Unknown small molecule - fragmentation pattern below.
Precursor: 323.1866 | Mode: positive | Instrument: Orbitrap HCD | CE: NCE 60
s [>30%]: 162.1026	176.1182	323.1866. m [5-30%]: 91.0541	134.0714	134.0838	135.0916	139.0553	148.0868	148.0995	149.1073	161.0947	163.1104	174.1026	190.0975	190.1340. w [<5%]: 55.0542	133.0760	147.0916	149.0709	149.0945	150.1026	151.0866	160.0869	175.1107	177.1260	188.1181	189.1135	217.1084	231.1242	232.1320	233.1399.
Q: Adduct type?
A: [M+H]+
Q: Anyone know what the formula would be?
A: C19H22N4O
Q: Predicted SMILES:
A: O=C1CN(c2ncnc3c2CCCC3)CCN1Cc1ccccc1
